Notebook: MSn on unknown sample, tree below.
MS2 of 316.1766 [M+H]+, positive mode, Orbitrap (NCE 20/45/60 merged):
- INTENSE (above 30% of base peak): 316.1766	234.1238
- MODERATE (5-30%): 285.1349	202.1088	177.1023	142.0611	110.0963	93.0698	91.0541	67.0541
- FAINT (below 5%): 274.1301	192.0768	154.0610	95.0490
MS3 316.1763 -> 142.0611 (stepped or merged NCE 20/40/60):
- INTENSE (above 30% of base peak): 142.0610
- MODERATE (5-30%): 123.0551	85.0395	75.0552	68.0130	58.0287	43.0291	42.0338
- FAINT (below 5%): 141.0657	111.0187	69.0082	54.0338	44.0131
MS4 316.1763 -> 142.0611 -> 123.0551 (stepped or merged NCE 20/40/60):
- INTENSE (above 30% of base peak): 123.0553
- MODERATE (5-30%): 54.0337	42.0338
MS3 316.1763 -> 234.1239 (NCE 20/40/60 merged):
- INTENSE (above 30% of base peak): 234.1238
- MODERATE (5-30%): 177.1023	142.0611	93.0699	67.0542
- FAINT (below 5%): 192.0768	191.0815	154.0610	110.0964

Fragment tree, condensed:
C16H22N5O2+ -(C11H14N2)-> C5H8N3O2+
C16H22N5O2+ -(C4H6N2)-> C12H16N3O2+
{"formula": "C16H21N5O2", "smiles": "Cc1cnn(C2CC3CCC(C2)N3c2cc(=O)n(C)c(=O)[nH]2)c1"}
